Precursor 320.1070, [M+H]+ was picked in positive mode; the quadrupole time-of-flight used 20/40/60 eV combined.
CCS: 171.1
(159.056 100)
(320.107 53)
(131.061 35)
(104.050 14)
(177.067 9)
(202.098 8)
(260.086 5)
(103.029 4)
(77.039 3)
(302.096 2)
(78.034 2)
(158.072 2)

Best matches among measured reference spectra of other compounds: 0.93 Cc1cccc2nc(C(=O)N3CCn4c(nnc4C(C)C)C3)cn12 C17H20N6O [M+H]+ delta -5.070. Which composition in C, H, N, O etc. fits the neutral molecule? C15H17N3O3S. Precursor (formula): C15H18N3O3S+. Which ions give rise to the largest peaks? 260.086 C13H14N3OS+; 202.098 C11H12N3O+; 159.056 C9H7N2O+; 131.061 C8H7N2+. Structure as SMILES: Cc1cccc2nc(C(=O)N3CCSCC3CC(=O)O)cn12.
